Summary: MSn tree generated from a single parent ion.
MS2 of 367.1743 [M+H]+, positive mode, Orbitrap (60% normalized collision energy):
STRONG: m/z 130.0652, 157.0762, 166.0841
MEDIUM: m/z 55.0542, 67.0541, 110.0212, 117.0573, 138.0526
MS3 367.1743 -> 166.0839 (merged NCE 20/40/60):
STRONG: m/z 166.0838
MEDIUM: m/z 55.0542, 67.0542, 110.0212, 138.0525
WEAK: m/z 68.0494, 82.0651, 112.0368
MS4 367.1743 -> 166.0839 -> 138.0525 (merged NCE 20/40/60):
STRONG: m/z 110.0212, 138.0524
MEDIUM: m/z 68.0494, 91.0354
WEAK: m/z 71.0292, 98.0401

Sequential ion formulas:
C18H22F3N4O+ -(C11H11N3O)-> C7H11F3N+ -(C2H4)-> C5H7F3N+
Formula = C18H21F3N4O
Smiles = N1(CC(F)(F)F)CCCC(C(=O)NCc2ccccc2-n2cccn2)C1
